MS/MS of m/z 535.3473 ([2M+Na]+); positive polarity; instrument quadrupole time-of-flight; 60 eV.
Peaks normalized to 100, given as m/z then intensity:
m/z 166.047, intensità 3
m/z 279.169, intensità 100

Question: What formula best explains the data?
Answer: C13H24N2O3
Question: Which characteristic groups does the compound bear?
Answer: urea
Question: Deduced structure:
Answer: C(NC(=O)N(C)C(C)C1(C)CC1)C1COCCO1
